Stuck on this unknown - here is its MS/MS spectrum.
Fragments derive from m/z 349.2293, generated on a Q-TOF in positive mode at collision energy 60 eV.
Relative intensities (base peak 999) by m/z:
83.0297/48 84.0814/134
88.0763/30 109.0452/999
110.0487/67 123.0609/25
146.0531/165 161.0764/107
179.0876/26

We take [M+H]+, so the intact neutral weighs 349.2293 - 1.0073 = 348.2220 Da.
The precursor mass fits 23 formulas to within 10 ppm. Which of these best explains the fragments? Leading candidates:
C20H29FN2O2 +2.1 ppm, 100%
C13H26F2N8O +6.5 ppm, 88%
C15H27F3N6 -8.3 ppm, 92%
C16H25FN8 +9.8 ppm, 92%
Assigned: C20H29FN2O2; ppm error +2.1; rings + double bonds 7.
Consistent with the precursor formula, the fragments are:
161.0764 C11H10F+, loss of C9H20N2O2
146.0531 C10H7F+, loss of C10H23N2O2
109.0452 C7H6F+, loss of C13H24N2O2; fluorobenzyl
84.0814 C5H10N+, loss of C15H20FNO2; tetrahydropyridinium (piperidine type)
Pieces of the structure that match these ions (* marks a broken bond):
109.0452 *Cc1cccc(F)c1
84.0814 *C1CCN(*)CC1
Conclusion: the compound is CC(CC(=O)N1CCC(N2CCOCC2)CC1)Cc1cccc(F)c1, formula C20H29FN2O2.
